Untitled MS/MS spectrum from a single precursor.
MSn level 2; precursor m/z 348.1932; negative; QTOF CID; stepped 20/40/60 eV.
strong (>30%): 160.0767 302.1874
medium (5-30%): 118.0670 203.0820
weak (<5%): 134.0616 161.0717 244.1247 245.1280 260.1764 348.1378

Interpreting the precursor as [M+HCOO]- gives M = 348.1932 - 44.9982, i.e. 303.1950 Da.
10 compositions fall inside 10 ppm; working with C17H25N3O2 (+1.1 ppm; RDBE 7).
How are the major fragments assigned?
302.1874 C17H24N3O2-, loss of formic acid from the adduct (CH2O2)
203.0820 C11H11N2O2-, loss of C7H15NO2
161.0717 C9H9N2O-, loss of C9H17NO3
160.0767 C10H10NO-, loss of C8H16N2O3
118.0670 C8H8N-, loss of C10H18N2O4
Confirmed: CC(=O)Nc1cccc(C(C)NC(=O)N2CCCCCC2)c1 (C17H25N3O2).
